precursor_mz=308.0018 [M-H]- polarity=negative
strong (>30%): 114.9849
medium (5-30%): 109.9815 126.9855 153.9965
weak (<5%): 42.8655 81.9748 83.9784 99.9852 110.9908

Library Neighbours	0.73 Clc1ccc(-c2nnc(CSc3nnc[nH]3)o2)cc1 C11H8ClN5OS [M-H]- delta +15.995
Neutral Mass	309.0087
Candidate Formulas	C11H5ClF5N3 (-0.5 ppm), C11H8ClN5O2S (+1.1 ppm), C8H6ClF2N5O4 (+4.7 ppm), C7H7F4NO8 (-5.5 ppm); 69 CHNOPSFCl formulas within 10 ppm
Formula	C11H8ClN5O2S
Fragments	109.9815 C3N3S-, 83.9784 C2N2S-
Groups	thioether, benzene ring, aryl chloride
Name	5-({[5-(3-chlorophenyl)-1,3,4-oxadiazol-2-yl]methyl}sulfanyl)-4H-1,2,4-triazol-3-ol
Smiles	Oc1nnc(SCc2nnc(-c3cccc(Cl)c3)o2)[nH]1
Instrument	Bruker timsTOF Pro 2
Collision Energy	40 eV
Ccs	166.2
